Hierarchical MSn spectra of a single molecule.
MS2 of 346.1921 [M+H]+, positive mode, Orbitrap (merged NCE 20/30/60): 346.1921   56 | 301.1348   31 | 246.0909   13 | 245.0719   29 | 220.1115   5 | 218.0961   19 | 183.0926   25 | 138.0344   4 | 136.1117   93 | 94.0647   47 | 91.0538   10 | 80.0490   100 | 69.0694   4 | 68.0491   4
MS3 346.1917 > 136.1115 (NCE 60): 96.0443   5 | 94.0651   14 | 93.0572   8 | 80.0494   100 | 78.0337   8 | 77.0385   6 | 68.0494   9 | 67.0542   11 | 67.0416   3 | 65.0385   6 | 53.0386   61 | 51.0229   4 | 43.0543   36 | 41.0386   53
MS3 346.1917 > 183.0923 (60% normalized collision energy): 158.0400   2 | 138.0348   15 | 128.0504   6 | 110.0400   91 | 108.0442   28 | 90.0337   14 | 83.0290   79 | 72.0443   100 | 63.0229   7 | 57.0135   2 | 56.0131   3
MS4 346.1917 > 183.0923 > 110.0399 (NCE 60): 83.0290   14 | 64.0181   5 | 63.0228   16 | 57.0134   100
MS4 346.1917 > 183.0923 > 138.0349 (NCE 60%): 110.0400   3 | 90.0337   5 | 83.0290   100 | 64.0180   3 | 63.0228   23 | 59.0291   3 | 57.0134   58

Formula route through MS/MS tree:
C19H25FN3O2+ -(C10H11FN2O2)-> C9H14N+
C19H25FN3O2+ -(C10H13NO)-> C9H12FN2O+ -(C3H7NO)-> C6H5FN+
C19H25FN3O2+ -(C10H13NO)-> C9H12FN2O+ -(C2H7N)-> C7H5FNO+
Which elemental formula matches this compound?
C19H24FN3O2
Annotated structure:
CC(C)CC(C(=O)Nc1ccc(F)c(C(=O)N(C)C)c1)n1cccc1
